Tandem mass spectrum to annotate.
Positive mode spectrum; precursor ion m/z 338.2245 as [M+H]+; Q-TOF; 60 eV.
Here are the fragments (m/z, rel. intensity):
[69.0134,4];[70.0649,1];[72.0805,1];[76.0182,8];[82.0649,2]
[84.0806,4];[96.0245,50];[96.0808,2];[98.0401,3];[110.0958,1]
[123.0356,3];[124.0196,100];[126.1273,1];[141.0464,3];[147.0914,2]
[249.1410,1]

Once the [M+H]+ adduct is accounted for, M = 338.2245 - 1.0073 = 337.2172 Da.
Mass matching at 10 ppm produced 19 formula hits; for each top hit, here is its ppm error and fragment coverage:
C18H28FN3O2 +2.0 ppm, 100%
C21H27N3O +5.4 ppm, 68%
C23H28FN -9.9 ppm, 95%
Since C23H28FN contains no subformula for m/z 123.0356, and C18H28FN3O2 yields C6H4FN2+, the latter is preferred.
C18H28FN3O2 (+2.0 ppm, RDBE 6) gives the best fit to the product ions.
Given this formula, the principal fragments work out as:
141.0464 C6H6FN2O+, loss of C12H23NO
124.0196 C6H3FNO+, loss of C12H26N2O
123.0356 C6H4FN2+, loss of C12H25NO2
96.0245 C5H3FN+, loss of C13H26N2O2
84.0806 C5H10N+, loss of C13H19FN2O2
76.0182 C5H2N+, loss of C13H27FN2O2
The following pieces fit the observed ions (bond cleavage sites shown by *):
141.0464 *N(*)C(=O)c1ccncc1F
124.0196 *C(=O)c1ccncc1F
96.0245 *c1ccncc1F
76.0182 *c1ccncc1*
Taken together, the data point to 1-[2,5-diethyl-4-(3-fluoropyridine-4-carbonyl)piperazin-1-yl]-2-methylpropan-2-ol (C18H28FN3O2; CCC1CN(C(=O)c2ccncc2F)C(CC)CN1CC(C)(C)O).
Stereochemical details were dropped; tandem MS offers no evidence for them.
